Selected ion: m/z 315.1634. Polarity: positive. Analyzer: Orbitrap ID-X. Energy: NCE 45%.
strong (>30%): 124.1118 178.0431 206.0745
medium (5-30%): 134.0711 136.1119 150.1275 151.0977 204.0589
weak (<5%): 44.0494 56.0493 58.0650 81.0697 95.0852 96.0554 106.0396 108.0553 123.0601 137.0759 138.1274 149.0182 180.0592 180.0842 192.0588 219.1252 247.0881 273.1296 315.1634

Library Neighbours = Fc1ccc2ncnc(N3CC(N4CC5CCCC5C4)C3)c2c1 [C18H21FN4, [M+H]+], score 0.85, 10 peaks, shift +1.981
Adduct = [M+H]+
Candidate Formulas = C17H22N4S (-1.3 ppm), C12H25F2N2O3P (-3.1 ppm), C14H23FN4OS (-4.9 ppm); 16 CHNOPSFCl formulas within 5 ppm
Formula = C17H22N4S
Fragments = 206.0745 C10H12N3S+, 204.0589 C10H10N3S+, 178.0431 C8H8N3S+, 150.1275 C10H16N+, 124.1118 C8H14N+
Smiles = Cc1csc2c(N3CC(N4CC5CCCC5C4)C3)ncnc12
